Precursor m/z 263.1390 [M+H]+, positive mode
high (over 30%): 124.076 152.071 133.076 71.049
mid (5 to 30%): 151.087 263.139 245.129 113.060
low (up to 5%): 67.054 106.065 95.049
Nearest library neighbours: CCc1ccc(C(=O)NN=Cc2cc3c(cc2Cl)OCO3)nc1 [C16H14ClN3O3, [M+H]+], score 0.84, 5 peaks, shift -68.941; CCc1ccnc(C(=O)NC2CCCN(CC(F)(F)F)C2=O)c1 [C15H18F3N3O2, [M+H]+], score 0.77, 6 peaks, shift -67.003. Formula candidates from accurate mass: C14H18N2O3 (-0.1 ppm), C7H18N8OS (-2.7 ppm), C8H19N6O2P (+3.9 ppm), C11H19FN2O4 (-4.4 ppm); 7 CHNOPSFCl formulas within 5 ppm. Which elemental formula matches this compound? C14H18N2O3. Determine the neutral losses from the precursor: H2O (water) to 245.129. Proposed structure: Cc1cc(C)nc(C(=O)NC2CC(CC(=O)O)C2)c1. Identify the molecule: 2-[3-(4,6-dimethylpyridine-2-amido)cyclobutyl]acetic acid. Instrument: Orbitrap ID-X. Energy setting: 30% (normalized).
